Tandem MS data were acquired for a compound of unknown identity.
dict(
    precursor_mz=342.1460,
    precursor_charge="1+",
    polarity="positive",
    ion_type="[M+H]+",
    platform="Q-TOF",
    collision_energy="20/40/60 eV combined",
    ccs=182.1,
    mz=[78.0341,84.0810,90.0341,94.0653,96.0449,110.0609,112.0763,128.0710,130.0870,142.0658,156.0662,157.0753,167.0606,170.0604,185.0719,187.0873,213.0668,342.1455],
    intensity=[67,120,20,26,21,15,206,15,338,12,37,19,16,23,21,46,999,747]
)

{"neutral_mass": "341.1376", "precursor_ion": "C18H20N3O4+", "formula": "C18H19N3O4", "groups": "carboxylic acid; urea; benzene ring; pyridine; piperidine", "smiles": "c1ccc(Oc2cccc(NC(=O)N3CCC(C(=O)O)CC3)c2)nc1", "name": "1-{[3-(pyridin-2-yloxy)phenyl]carbamoyl}piperidine-4-carboxylic acid"}
